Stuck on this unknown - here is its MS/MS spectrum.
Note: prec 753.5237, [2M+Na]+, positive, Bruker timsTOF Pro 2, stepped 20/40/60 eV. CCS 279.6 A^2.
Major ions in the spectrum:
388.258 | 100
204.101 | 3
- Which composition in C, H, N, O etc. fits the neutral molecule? C20H35N3O3
- Elucidated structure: CC(CC(=O)N1CCCCC1CN1CCOCC1)NC(=O)C1CCCC1
